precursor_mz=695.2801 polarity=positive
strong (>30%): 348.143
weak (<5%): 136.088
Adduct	[2M+H]+
Formula	C17H16F3N5
Precursor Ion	C34H33F6N10+
Fragments	348.143 C17H17F3N5+
Smiles	N#Cc1ccc(N2CCCN(c3cccnn3)CC2)cc1C(F)(F)F
Instrument	Bruker timsTOF Pro 2
Collision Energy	20/40/60 eV combined
Ccs	238.3
